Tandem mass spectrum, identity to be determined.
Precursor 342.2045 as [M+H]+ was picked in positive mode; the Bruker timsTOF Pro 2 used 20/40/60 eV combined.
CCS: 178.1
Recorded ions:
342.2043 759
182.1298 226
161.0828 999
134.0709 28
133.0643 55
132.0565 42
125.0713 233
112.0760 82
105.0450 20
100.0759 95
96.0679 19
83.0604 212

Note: [M+H]+ assumed; M = 342.2045 - 1.0073 = 341.1972 Da.
Mass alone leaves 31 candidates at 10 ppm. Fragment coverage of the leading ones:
C14H24FN7O2 -1.0 ppm, 100%
C17H23N7O +2.4 ppm, 100%
C15H28N5O2P -2.5 ppm, 100%
Parsimony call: C17H23N7O (+2.4 ppm, RDBE 10) beats C14H24FN7O2, which covers the fragments equally but needs more heteroatom kinds.
Interpreting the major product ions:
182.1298 C9H16N3O+, loss of C8H8N4
161.0828 C8H9N4+, loss of C9H15N3O
132.0565 C7H6N3+, loss of C10H18N4O
125.0713 C6H9N2O+, loss of C11H15N5
112.0760 C6H10NO+, loss of C11H14N6
100.0759 C5H10NO+, loss of C12H14N6; methylene-morpholinium
83.0604 C4H7N2+, loss of C13H17N5O
Annotated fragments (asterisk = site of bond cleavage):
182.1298 *C1OCCN(C)C1c1cncn1C
161.0828 *CNc1ccnc2c1cnn2C
132.0565 *c1ccnc2c1cnn2C
125.0713 *NCC1OCCN(C)C1*
Identified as Cn1ncc2c(NCC3OCCN(C)C3c3cncn3C)ccnc21 (molecular formula C17H23N7O).
